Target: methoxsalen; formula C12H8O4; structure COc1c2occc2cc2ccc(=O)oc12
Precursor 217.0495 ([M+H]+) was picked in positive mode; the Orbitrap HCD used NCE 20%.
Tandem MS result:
**Intense (over 30%)** 217.049 [C12H9O4+]
**Moderate (5 to 30%)** 202.026 [C11H6O4+]
**Faint (up to 5%)** 161.060 / 173.060 [C11H9O2+] / 185.023 [C11H5O3+] / 189.054 [C11H9O3+]
